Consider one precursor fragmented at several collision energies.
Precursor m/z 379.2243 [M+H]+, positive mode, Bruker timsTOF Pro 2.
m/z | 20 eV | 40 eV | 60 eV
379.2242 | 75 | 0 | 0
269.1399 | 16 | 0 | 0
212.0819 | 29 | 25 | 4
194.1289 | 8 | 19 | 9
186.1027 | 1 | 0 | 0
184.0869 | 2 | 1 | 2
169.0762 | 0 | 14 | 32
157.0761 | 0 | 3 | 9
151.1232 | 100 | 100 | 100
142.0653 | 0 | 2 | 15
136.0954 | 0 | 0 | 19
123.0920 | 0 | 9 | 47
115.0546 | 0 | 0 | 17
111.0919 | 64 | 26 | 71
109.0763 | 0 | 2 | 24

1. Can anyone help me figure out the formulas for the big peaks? 269.1399 C15H17N4O+, 212.0819 C12H10N3O+, 194.1289 C10H16N3O+, 169.0762 C11H9N2+, 151.1232 C9H15N2+, 142.0653 C10H8N+, 123.0920 C7H11N2+, 111.0919 C6H11N2+
2. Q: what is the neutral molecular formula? C21H26N6O
3. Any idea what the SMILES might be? CCC(NC(=O)N1Cc2cnn(-c3ccccc3)c2C1)c1c(C)nn(C)c1C
